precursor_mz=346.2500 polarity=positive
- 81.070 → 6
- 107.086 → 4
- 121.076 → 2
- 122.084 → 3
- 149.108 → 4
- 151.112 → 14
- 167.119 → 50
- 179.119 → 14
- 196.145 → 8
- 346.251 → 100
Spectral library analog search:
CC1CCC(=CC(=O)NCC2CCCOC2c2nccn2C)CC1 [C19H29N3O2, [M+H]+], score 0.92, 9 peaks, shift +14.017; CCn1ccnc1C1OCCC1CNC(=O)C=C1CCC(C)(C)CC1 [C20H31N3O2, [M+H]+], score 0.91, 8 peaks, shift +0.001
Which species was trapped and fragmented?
[M+H]+
So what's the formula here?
C20H31N3O2
Which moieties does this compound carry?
amide; imidazole
Title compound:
2-(4,4-dimethylcyclohexylidene)-N-{[(2R,3S)-2-(1-methyl-1H-imidazol-2-yl)oxan-3-yl]methyl}acetamide
Give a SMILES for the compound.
Cn1ccnc1C1OCCCC1CNC(=O)C=C1CCC(C)(C)CC1
Instrument:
Bruker timsTOF Pro 2
Energy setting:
20/40/60 eV combined
CCS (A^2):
193.2
